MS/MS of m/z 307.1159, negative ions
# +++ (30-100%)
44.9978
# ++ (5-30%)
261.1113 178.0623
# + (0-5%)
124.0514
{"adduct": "[M+HCOO]-", "formula": "C11H14N6O2", "fragments": "261.1113 C11H13N6O2-, 178.0623 C8H8N3O2-, 124.0514 C5H6N3O-", "rdbe": "8", "smiles": "COc1ccnc(N2CC(O)(c3cnnn3C)C2)n1", "instrument": "Orbitrap ID-X", "collision_energy": "15% (normalized)"}
